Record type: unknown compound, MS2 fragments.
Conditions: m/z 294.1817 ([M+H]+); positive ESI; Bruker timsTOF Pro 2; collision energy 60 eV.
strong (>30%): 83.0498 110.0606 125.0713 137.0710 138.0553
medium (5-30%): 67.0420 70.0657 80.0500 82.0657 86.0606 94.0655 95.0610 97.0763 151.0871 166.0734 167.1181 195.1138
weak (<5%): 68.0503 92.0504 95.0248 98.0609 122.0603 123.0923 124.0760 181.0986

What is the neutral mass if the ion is [M+H]+? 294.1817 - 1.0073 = 293.1744 Da.
10 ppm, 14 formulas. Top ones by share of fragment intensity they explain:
C8H23N9OS -0.7 ppm, 85%
C15H23N3O3 +1.6 ppm, 100%
C9H24N7O2P +5.2 ppm, 68%
C8H20FN9O2 +6.9 ppm, 71%
C15H23N3O3 is favoured by the fragmentation data (+1.6 ppm; RDBE 6).
Fragment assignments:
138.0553 C7H8NO2+, loss of C8H16N2O
137.0710 C7H9N2O+, loss of C8H15NO2
125.0713 C6H9N2O+, loss of C9H15NO2
110.0606 C6H8NO+, loss of C9H16N2O2
83.0498 C5H7O+, loss of C10H17N3O2
Name: 6-methyl-9-(2-propyl-1,3-oxazole-4-carbonyl)-2-oxa-6,9-diazaspiro[4.5]decane; Formula: C15H23N3O3; SMILES: CCCc1nc(C(=O)N2CCN(C)C3(CCOC3)C2)co1
A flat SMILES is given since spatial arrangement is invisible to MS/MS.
